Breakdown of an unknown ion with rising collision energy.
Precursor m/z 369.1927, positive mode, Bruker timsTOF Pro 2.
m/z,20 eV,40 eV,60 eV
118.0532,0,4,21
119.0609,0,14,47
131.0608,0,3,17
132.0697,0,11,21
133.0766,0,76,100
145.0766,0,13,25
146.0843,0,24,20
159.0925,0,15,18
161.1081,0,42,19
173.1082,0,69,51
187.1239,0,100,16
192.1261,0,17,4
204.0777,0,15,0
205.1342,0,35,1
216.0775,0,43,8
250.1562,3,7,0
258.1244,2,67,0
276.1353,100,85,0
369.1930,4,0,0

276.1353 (C14H18N3O3+) dominates at low energy and 133.0766 (C8H9N2+) at high energy.
{"adduct": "[M+H]+", "fragments": "276.1353 C14H18N3O3+; 258.1244 C14H16N3O2+; 216.0775 C11H10N3O2+; 205.1342 C12H17N2O+; 204.0777 C10H10N3O2+; 192.1261 C11H16N2O+; 187.1239 C12H15N2+; 173.1082 C11H13N2+", "formula": "C20H24N4O3", "smiles": "O=C(CNc1ccccc1N1CCC(O)CC1)NC(=O)Nc1ccccc1"}
